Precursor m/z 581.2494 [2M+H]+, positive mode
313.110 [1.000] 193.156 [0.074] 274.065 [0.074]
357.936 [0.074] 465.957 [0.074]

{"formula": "C14H18N4OS", "precursor_ion": "C28H37N8O2S2+", "instrument": "Bruker timsTOF Pro 2", "collision_energy": "20 eV", "ccs": "228.0"}
